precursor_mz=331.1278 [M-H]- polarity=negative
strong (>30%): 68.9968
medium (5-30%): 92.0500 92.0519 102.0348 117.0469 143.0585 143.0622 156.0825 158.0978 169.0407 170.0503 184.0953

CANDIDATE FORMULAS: C15H19F3N2O3 (+0.9 ppm), C11H18F2N8S (+2.3 ppm), C13H19ClF2N6 (+6.9 ppm), C16H26FO2PS (-7.3 ppm), C23H18F2 (-7.8 ppm); 61 CHNOPSFCl formulas within 10 ppm
FORMULA: C15H19F3N2O3
SMILES: Cc1ncc(C(=O)O)cc1C(=O)NC(CC(C)(C)C)C(F)(F)F
INSTRUMENT: Bruker timsTOF Pro 2
COLLISION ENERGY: 60 eV
CCS: 181.3
